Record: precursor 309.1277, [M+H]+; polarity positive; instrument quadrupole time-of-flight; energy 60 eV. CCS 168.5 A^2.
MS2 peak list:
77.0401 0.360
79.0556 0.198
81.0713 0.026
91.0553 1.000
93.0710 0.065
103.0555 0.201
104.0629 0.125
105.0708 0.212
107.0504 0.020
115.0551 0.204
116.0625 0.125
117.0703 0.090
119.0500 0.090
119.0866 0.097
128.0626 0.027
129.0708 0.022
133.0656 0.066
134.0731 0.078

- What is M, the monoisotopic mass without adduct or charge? 308.1195
- What's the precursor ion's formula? C15H21N2O3S+
- For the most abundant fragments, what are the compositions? 115.0551 C9H7+; 105.0708 C8H9+; 104.0629 C8H8+; 103.0555 C8H7+; 77.0401 C6H5+
- Determine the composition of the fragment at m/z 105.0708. C8H9+
- Which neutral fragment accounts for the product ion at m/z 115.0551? C6H14N2O3S
- Indicative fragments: 77.0401 = phenyl
- Top-ranked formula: C15H20N2O3S
- What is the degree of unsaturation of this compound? 7
- Substructure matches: methoxy, benzene ring, pyrazole
- Write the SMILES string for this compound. COc1c(C)cc(S(=O)(=O)n2nc(C)cc2C)c(C)c1C
